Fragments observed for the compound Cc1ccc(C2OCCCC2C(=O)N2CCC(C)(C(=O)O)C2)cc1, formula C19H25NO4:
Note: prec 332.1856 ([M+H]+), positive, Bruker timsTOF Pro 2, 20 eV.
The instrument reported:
332.187 <1.000>; 156.066 <0.421>; 203.107 <0.244>; 130.087 <0.213>; 128.071 <0.196>; 159.081 <0.145>; 232.134 <0.079>; 185.097 <0.049>
Ion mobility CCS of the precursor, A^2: 180.7
